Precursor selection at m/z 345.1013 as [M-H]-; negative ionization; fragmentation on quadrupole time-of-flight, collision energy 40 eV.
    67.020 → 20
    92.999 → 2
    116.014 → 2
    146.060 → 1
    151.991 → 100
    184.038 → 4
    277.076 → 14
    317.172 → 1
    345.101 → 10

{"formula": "C18H19ClN2O3", "fragments": "277.076 C14H14ClN2O2-, 151.991 C7H3ClNO-, 67.020 C4H3O-", "smiles": "O=C(Nc1ccc(Cl)c(C(=O)NC2CCCCC2)c1)c1ccco1", "name": "N-[4-chloro-3-(cyclohexylcarbamoyl)phenyl]furan-2-carboxamide"}
